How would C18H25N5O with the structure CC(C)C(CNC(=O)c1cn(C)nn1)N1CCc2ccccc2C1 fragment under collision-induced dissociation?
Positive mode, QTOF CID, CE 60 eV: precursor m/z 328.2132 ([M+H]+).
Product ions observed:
# M/Z, Relative intensity, annotation
82.0296, 42, 
83.0612, 4, 
84.0452, 5, 
91.0549, 8, C7H7+
105.0705, 17, C8H9+
110.0356, 100, C4H4N3O+
115.0548, 12, C9H7+
117.0706, 18, C9H9+
119.0738, 4, C8H9N+
119.0862, 7, C9H11+
130.0661, 6, C9H8N+
131.0729, 7, C9H9N+
132.0817, 8, C9H10N+
134.0973, 11, C9H12N+
144.0818, 4, C10H10N+
146.0970, 20, C10H12N+
CCS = 181.6
